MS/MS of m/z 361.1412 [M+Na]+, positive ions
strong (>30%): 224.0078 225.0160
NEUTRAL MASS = 338.1518
CANDIDATE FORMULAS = C21H22O4 (+0.5 ppm), C15H23N4O3P (+3.6 ppm), C11H23FN6O3S (-4.9 ppm); 26 CHNOPSFCl formulas within 5 ppm
FORMULA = C21H22O4
FRAGMENTS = 225.0160 C11H6NaO4+; 224.0078 C11H5NaO4+
CLASS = Prenol lipids
SMILES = CC(C)=CCCC(C)=CCOc1c2occc2cc2ccc(=O)oc12
NAME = 8-geranyloxypsoralen
REPORTED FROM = Glehnia littoralis, Tetradium daniellii, among others
INSTRUMENT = Orbitrap ID-X
COLLISION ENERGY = NCE 30
